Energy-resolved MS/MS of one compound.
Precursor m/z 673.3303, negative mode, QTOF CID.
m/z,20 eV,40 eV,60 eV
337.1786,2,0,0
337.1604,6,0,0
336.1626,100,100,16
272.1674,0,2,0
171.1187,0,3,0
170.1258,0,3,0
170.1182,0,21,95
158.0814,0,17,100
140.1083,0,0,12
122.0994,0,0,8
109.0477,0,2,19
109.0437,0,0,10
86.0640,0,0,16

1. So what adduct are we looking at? [2M-H]-
2. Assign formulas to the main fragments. 170.1182 C9H16NO2-; 158.0814 C7H12NO3-; 140.1083 C8H14NO-
3. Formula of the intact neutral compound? C18H24FNO4
4. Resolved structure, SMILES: C1COCCC1N(CC(=O)O)C(=O)C(C)CCc1ccccc1F
5. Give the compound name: 2-[4-(2-fluorophenyl)-2-methyl-N-(oxan-4-yl)butanamido]acetic acid
